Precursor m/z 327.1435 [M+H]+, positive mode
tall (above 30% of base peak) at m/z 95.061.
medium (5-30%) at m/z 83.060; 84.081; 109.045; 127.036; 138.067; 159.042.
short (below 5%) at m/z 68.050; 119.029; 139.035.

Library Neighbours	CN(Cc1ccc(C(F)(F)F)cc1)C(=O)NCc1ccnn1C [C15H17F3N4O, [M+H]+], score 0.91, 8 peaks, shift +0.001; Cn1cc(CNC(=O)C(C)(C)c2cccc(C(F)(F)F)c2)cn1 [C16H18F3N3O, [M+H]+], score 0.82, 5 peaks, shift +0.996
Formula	C15H17F3N4O
Fragments	159.042 C8H6F3+; 138.067 C6H8N3O+; 127.036 C7H5F2+; 109.045 C7H6F+; 95.061 C5H7N2+
Smiles	c1cc(C(F)(F)F)ccc1CN(C)C(=O)NCc1cnn(C)c1
Instrument	Bruker timsTOF Pro 2
Collision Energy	60 eV
Ccs	168.7
